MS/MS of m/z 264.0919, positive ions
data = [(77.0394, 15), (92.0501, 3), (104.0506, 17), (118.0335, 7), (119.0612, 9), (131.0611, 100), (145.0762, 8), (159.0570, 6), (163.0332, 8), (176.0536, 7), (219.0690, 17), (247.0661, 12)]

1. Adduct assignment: [M+H]+
2. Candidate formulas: C12H19Cl2NO (+1.0 ppm), C11H13N5OS (+2.1 ppm), C9H15FN3O3P (+4.2 ppm), C8H11F2N5O3 (+6.2 ppm); 19 CHNOPSFCl formulas within 10 ppm
3. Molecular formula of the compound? C11H13N5OS
4. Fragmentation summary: 247.0661 C11H11N4OS+, 219.0690 C10H11N4S+, 118.0335 C4H8NOS+, 77.0394 C6H5+
5. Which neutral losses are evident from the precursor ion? H3N (ammonia) to 247.0661, CH3NO (formamide (or NH3 + CO)) to 219.0690
6. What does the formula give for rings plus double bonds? 8
7. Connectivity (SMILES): CC(SCc1nnnn1-c1ccccc1)C(N)=O
8. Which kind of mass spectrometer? Bruker timsTOF Pro 2
9. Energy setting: stepped 20/40/60 eV
10. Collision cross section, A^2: 155.1
